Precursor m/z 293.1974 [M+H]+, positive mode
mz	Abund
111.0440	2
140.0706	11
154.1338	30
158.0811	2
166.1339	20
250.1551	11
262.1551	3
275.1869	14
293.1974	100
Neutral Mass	292.1899
Candidate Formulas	C15H24N4O2 (+0.7 ppm), C15H32OS2 (+2.3 ppm), C12H25FN4O3 (-3.2 ppm); 6 CHNOPSFCl formulas within 5 ppm
Formula	C15H24N4O2
Fragments	275.1869 C15H23N4O+, 166.1339 C9H16N3+, 154.1338 C8H16N3+
Neutral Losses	H2O (water) to 275.1869
Groups	amide; secondary amine; pyrrolidine; pyrazole
Smiles	CC(C)CCn1ccc(NC(=O)C23CNCC2COC3)n1
Instrument	Orbitrap ID-X
Collision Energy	NCE 20
